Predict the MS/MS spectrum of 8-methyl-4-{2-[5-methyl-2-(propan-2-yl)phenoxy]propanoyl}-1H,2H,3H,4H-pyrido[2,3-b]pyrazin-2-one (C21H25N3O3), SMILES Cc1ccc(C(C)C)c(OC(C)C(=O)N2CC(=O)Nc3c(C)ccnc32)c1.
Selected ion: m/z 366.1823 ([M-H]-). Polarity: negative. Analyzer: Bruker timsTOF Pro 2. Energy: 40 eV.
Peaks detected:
strong (>30%): 149.0972 [C10H13O-] 162.0678 [C8H8N3O-] 216.0780 [C11H10N3O2-]
medium (5-30%): 132.0570 [C7H6N3-] 160.0522 [C8H6N3O-] 161.0592 [C10H9O2-]
weak (<5%): 134.0730 [C7H8N3-] 174.0664 [C9H8N3O-] 188.0830 [C10H10N3O-]
Ion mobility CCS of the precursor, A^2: 191.9
